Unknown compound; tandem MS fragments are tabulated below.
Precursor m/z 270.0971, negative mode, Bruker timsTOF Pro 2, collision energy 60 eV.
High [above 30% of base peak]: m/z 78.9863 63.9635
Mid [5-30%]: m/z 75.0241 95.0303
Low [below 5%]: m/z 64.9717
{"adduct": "[M-H]-", "fragments": "95.0303 C6H4F-, 78.9863 CH3O2S-, 75.0241 C6H3-, 64.9717 HO2S-, 63.9635 O2S-", "formula": "C13H18FNO2S", "rdbe": "5", "groups": "sulfonamide, benzene ring, aryl fluoride", "smiles": "CS(=O)(=O)NC(c1cccc(F)c1)C1CCCC1"}
